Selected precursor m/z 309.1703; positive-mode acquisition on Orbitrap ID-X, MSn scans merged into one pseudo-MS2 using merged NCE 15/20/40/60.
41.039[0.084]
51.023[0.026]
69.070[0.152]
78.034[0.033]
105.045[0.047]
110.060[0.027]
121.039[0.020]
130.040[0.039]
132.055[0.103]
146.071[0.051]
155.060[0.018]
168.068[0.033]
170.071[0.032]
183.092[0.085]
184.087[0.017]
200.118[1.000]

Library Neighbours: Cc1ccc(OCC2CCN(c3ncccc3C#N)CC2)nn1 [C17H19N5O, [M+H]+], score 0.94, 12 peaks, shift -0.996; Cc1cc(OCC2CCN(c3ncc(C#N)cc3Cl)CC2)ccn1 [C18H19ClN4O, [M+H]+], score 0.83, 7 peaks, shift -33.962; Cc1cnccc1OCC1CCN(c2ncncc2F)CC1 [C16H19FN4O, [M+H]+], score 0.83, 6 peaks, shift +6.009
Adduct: [M+H]+
Candidate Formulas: C18H28S2 (-0.7 ppm), C8H18F2N10O (-0.9 ppm), C13H20F4N4 (+2.0 ppm), C18H20N4O (-2.2 ppm), C10H22ClFN8 (-3.2 ppm); 13 CHNOPSFCl formulas within 5 ppm
Formula: C18H20N4O
Precursor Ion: C18H21N4O+
Groups: nitrile, pyridine, piperidine
Name: 3-(4-{[(3-methylpyridin-4-yl)oxy]methyl}piperidin-1-yl)pyridine-2-carbonitrile
Smiles: c1cnc(C#N)c(N2CCC(COc3ccncc3C)CC2)c1
